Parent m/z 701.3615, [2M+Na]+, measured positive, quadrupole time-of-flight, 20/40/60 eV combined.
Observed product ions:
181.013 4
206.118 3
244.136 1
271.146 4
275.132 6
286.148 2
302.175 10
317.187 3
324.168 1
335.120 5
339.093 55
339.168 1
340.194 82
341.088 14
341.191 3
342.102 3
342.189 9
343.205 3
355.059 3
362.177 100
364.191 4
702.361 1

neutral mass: 339.1868
formula: C18H29NO3S
groups: amide, sulfone, piperidine
smiles: O=C(C(C1CCC1)C1CCC1)N1CCCC2(CCS(=O)(=O)C2)C1
